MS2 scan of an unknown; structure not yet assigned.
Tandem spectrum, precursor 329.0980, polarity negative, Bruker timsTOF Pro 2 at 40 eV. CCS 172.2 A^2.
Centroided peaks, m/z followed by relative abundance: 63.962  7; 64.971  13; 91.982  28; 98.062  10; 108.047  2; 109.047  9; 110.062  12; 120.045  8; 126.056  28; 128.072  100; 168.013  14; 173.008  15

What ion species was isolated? [M-H]-. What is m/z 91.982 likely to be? CH2NO2S-. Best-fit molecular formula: C14H19FN2O4S. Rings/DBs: 6. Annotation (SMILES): NC(=O)C1(CNS(=O)(=O)Cc2ccccc2F)CCOCC1.
